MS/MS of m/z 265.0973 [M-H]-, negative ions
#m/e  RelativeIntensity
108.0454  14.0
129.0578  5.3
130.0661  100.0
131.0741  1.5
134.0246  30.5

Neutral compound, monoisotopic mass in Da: 266.1055
Which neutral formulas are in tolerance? C11H15ClN6 (-0.4 ppm), C13H18ClF3 (-1.3 ppm), C16H14N2O2 (-3.6 ppm), C13H15FN2O3 (-7.9 ppm); 21 CHNOPSFCl formulas within 10 ppm
Formula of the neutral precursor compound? C16H14N2O2
Top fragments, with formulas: 134.0246 C7H4NO2-; 130.0661 C9H8N-; 129.0578 C9H7N-; 108.0454 C6H6NO-
Which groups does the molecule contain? amide, phenol, benzene ring, indole
Molecular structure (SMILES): N(C(=O)c1c(C)[nH]c2ccccc12)c1ccccc1O
MS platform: Bruker timsTOF Pro 2
Energy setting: 40 eV
Collision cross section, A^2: 160.2
